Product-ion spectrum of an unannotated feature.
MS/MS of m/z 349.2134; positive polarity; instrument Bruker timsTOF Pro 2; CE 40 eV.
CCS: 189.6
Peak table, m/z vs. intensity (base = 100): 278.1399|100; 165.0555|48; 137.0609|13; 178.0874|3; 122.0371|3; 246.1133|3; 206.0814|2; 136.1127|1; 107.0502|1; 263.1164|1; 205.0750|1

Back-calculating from [M+H]+, 349.2134 - 1.0073 yields a neutral mass of 348.2061 Da.
Within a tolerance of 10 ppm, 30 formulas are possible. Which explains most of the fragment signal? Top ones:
C12H28N8O2S +1.5 ppm, 97%
C19H28N2O4 +3.5 ppm, 100%
C14H29ClN6O2 +5.9 ppm, 90%
C13H29N6O3P +6.5 ppm, 70%
C10H27F3N8S +8.5 ppm, 98%
Consensus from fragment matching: C19H28N2O4 (+3.5 ppm error, RDBE 7).
Key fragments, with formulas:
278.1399 C15H20NO4+, loss of pyrrolidine (C4H9N)
178.0874 C10H12NO2+, loss of C9H17NO2
165.0555 C9H9O3+, loss of C10H20N2O
137.0609 C8H9O2+, loss of C11H20N2O2
122.0371 C7H6O2+, loss of C12H23N2O2
ID: COc1cc(OC)cc(C(=O)N2CC(OC)CC2CN2CCCC2)c1  FORMULA: C19H28N2O4
